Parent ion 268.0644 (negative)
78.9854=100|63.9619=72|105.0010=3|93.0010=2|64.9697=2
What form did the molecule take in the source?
[M-H]-
Neutral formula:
C12H15NO4S
For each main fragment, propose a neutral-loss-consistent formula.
78.9854 CH3O2S-; 63.9619 O2S-
Identify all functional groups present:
carboxylic acid; sulfone; tertiary amine; benzene ring
Proposed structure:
O=C(O)C(c1ccccc1)N1CCS(=O)(=O)CC1
Instrument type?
Orbitrap ID-X
Collision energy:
60% (normalized)
